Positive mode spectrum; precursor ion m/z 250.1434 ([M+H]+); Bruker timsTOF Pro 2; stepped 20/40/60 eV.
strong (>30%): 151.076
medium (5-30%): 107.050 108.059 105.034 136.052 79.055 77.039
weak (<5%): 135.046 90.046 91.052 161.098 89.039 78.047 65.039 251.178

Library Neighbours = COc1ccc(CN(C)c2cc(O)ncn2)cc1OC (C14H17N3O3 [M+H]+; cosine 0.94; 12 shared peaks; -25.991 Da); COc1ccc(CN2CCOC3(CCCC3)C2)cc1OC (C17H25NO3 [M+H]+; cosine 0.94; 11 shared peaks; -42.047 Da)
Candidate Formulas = C12H21F2NS (-0.6 ppm), C14H19NO3 (-1.5 ppm), C9H20ClN5O (+1.9 ppm); 9 CHNOPSFCl formulas within 10 ppm
Formula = C14H19NO3
Fragments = 151.076 C9H11O2+, 136.052 C8H8O2+, 135.046 C8H7O2+, 108.059 C7H8O+, 107.050 C7H7O+, 105.034 C7H5O+, 79.055 C6H7+, 77.039 C6H5+
Diagnostic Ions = 107.050 = hydroxybenzyl; 77.039 = phenyl
Smiles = COc1ccc(CNC(=O)C2CCC2)cc1OC
